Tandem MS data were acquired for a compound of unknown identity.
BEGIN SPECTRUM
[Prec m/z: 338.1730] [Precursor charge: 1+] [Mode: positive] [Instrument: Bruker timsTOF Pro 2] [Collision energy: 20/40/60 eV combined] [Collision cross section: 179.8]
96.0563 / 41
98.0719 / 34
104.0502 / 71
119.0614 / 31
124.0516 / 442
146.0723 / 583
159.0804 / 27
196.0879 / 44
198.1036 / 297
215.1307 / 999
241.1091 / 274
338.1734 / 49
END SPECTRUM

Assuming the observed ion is [M+H]+, M is 338.1730 - 1.0073 = 337.1657 Da.
Accurate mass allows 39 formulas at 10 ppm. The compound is C17H19N7O (+1.8 ppm, 12 rings plus double bonds).
Peak-by-peak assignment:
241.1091 C13H13N4O+, loss of C4H7N3
215.1307 C12H15N4+, loss of C5H5N3O
198.1036 C12H12N3+, loss of C5H8N4O
196.0879 C12H10N3+, loss of C5H10N4O
146.0723 C8H8N3+, loss of C9H12N4O
124.0516 C5H6N3O+, loss of C12H14N4
96.0563 C4H6N3+, loss of C13H14N4O
Thus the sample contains N-(1-methyl-1H-pyrazol-3-yl)-2-(3-phenyl-1H-1,2,4-triazol-5-yl)pyrrolidine-1-carboxamide (C17H19N7O), drawn as Cn1ccc(NC(=O)N2CCCC2c2nc(-c3ccccc3)n[nH]2)n1.
